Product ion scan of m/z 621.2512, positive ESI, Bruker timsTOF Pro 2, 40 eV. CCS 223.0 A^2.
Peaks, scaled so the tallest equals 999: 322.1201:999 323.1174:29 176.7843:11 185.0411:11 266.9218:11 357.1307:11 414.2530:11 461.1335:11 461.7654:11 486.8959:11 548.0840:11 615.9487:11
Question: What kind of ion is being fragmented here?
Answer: [2M+Na]+
Question: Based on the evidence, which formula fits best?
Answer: C13H21N3O3S
Question: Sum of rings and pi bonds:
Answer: 5
